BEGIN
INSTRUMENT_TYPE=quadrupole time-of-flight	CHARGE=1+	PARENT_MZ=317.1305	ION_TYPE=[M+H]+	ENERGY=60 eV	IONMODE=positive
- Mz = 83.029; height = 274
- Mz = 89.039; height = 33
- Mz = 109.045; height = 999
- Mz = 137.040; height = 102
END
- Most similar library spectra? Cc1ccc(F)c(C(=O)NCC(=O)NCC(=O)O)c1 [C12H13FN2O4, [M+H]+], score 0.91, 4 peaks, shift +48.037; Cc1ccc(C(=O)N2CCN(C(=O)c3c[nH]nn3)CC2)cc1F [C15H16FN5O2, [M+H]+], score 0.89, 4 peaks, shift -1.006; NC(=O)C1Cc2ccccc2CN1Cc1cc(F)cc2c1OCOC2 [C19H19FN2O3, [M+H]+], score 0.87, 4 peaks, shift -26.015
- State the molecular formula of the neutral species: C17H17FN2O3
- From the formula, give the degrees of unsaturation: 10
- Identify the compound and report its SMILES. COC(=O)CN(C(=O)c1cc(C)cc(F)c1)c1cccc(C)n1
